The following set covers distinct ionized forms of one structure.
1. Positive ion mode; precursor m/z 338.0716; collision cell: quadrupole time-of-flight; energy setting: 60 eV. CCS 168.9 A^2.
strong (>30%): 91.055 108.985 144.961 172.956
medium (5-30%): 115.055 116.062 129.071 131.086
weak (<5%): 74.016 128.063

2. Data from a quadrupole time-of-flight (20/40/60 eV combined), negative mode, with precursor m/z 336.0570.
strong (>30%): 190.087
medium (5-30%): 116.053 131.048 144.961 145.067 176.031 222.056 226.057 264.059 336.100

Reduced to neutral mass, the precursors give 337.0643 from 338.0716 as [M+H]+, 337.0643 from 336.0570 as [M-H]-.
Formula	C17H17Cl2NO2
Fragments	from the [M-H]- precursor, 264.059 C17H11ClN-, 190.087 C11H12NO2-, 145.067 C10H9O-, 144.961 C6H3Cl2-
Smiles	O=C(NCC(O)CCc1ccccc1)c1c(Cl)cccc1Cl
